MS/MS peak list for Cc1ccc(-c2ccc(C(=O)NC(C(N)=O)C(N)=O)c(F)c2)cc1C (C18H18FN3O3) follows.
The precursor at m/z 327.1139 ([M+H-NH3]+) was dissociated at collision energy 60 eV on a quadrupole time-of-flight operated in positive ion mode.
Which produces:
strong (>30%): 183.061 184.069
medium (5-30%): 166.077 179.086 196.069 199.091 211.092 227.087
weak (<5%): 159.061 165.070 178.078 197.076 198.086 225.095 238.102
CCS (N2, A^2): 179.2
